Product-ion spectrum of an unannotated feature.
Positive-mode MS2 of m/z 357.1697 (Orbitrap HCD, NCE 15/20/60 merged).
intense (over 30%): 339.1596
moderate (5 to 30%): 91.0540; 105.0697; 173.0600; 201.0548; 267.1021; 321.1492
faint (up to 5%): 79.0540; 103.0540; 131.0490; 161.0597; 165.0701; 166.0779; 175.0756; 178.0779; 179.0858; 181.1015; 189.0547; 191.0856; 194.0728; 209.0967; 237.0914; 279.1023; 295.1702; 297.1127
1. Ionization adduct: [M+H]+
2. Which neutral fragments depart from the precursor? H2O (water) to 339.1596, H4O2 (two waters) to 321.1492
3. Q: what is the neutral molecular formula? C21H24O5
4. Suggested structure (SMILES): COc1cc(CCc2ccccc2)c(C(=O)O)c2c1CC(C(C)(C)O)O2
